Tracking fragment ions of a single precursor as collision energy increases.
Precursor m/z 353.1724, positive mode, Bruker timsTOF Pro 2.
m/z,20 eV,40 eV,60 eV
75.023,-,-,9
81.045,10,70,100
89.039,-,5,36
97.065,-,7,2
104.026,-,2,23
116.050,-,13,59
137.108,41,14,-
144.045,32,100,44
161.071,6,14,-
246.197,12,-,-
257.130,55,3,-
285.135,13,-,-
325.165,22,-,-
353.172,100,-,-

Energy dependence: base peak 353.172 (C18H21N6O2+) at low CE -> 81.045 (C4H5N2+) at high CE.
Adduct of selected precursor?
[M+H]+
Top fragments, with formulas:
285.135 C15H17N4O2+; 161.071 C9H9N2O+; 144.045 C9H6NO+; 137.108 C8H13N2+; 116.050 C8H6N+; 89.039 C7H5+; 81.045 C4H5N2+
Provide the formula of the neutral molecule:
C18H20N6O2
Structure, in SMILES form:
O=C(NC1CC(Cn2ccnc2)CC1O)c1ccc(-n2ccnn2)cc1
